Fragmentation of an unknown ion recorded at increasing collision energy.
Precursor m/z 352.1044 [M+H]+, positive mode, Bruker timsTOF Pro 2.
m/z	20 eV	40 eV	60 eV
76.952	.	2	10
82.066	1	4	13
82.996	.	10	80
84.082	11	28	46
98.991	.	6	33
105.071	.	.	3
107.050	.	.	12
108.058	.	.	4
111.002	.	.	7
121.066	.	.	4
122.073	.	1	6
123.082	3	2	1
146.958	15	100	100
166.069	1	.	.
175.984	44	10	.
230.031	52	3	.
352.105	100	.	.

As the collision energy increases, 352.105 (C17H22NO3S2+) gives way to 146.958 (C4H3O2S2+) as the dominant ion.
1. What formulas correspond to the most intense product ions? 230.031 C9H12NO2S2+, 175.984 C5H6NO2S2+, 146.958 C4H3O2S2+, 107.050 C7H7O+, 84.082 C5H10N+, 82.996 C4H3S+, 82.066 C5H8N+
2. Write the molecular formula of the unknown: C17H21NO3S2
3. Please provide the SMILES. Cc1ccc(C)c(OC2CCN(S(=O)(=O)c3ccsc3)CC2)c1
